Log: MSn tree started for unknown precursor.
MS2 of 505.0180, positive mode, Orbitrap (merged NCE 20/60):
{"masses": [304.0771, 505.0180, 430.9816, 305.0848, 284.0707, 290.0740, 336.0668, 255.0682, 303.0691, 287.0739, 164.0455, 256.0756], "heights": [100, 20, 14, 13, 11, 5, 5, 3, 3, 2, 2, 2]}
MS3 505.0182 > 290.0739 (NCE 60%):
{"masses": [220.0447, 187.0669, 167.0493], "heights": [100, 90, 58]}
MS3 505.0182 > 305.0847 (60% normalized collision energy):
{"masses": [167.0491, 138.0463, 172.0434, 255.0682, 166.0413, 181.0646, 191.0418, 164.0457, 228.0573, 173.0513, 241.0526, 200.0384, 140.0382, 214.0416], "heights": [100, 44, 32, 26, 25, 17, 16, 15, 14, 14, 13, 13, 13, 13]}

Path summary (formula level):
C17H16F2IN4O4+ -(C3H5IO2)-> C14H11F2N4O2+
Determine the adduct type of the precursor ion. [M+H]+. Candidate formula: C17H15F2IN4O4. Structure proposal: N(c1ccc(I)cc1F)c1c(F)c(=O)n(C)c2ncn(CC(O)CO)c(=O)c12.
